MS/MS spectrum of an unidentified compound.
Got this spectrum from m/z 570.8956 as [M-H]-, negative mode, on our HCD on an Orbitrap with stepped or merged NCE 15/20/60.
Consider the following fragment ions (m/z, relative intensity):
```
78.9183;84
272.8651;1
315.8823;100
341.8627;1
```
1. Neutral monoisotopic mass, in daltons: 571.9031
2. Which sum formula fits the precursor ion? C16H7Br2F6N6O-
3. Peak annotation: 78.9183 Br-
4. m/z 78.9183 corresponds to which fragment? Br-
5. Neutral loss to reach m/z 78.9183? C16H7BrF6N6O
6. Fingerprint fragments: 78.9183 = bromide
7. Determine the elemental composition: C16H8Br2F6N6O
8. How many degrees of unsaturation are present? 12
9. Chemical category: Organoheterocyclic compounds > Azoles > Tetrazoles
10. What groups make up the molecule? urea, benzene ring, trifluoromethyl, aryl bromide
11. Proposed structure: O=C(Nc1cc(C(F)(F)F)cc(C(F)(F)F)c1)Nc1c(Br)cc(Br)cc1-c1nn[nH]n1
